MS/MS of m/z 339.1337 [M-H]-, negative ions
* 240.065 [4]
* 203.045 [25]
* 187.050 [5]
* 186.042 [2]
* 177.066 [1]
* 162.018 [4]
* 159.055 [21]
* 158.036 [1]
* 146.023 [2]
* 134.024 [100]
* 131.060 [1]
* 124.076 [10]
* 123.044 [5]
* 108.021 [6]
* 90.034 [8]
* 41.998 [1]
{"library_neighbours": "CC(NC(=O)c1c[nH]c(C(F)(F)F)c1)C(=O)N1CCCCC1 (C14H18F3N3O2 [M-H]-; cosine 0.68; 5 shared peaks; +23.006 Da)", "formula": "C19H20N2O4", "fragments": "203.045 C10H7N2O3-, 159.055 C9H7N2O-, 108.021 C6H4O2-", "smiles": "CCOc1ccc(-c2n[nH]c(C)c2Oc2cccc(OC)c2)c(O)c1", "instrument": "Orbitrap ID-X", "collision_energy": "60% (normalized)"}
